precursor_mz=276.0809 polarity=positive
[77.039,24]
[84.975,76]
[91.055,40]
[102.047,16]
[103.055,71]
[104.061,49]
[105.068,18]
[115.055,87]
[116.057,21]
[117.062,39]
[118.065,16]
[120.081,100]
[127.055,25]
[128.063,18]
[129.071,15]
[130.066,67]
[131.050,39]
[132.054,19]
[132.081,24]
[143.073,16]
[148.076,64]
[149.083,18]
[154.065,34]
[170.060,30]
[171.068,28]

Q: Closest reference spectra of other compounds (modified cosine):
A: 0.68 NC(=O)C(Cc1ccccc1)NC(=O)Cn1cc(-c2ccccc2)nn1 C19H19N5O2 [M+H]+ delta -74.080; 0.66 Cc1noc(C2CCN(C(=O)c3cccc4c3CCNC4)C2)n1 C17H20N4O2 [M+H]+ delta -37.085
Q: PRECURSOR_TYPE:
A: [M+H]+
Q: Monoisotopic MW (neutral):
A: 275.0728
Q: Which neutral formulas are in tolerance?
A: C13H10F5N (+1.0 ppm), C10H14FN3O3S (-1.3 ppm), C13H13N3O2S (+2.8 ppm), C12H18ClNO2S (-3.8 ppm), C6H16ClFN5O2P (+8.0 ppm); 34 CHNOPSFCl formulas within 10 ppm
Q: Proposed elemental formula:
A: C13H13N3O2S
Q: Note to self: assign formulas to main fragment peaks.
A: 148.076 C9H10NO+, 130.066 C9H8N+, 120.081 C8H10N+, 115.055 C9H7+, 103.055 C8H7+
Q: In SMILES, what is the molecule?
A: COc1ccc2c(c1NC(=O)c1csnn1)CCC2
Q: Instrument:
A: Bruker timsTOF Pro 2
Q: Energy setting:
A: 60 eV
Q: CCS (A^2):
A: 159.0
